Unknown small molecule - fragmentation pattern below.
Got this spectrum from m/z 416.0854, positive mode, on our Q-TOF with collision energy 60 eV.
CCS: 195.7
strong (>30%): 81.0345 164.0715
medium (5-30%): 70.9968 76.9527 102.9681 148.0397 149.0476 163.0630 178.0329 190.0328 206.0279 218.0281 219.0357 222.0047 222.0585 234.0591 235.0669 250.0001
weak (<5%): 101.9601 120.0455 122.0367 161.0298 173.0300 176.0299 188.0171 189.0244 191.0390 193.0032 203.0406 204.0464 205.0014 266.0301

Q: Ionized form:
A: [M+H]+
Q: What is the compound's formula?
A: C18H17N5O3S2
Q: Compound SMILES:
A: c1(SCc2csc(-c3ccc(OC)c(OC)c3)n2)nnnn1Cc1ccco1
